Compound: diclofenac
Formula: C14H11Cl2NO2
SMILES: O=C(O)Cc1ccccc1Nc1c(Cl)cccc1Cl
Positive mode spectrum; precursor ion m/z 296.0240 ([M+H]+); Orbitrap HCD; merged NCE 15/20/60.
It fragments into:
214.042 100 "C13H9ClN+"
215.050 55 "C13H10ClN+"
250.019 36 "C13H10Cl2N+"
278.014 8 "C14H10Cl2NO+"
180.081 2 "C13H10N+"
